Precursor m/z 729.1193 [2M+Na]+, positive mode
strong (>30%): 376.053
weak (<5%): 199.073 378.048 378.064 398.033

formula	C15H13F2N3O3S
rdbe	10
instrument	Bruker timsTOF Pro 2
collision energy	20/40/60 eV combined
ccs	258.1
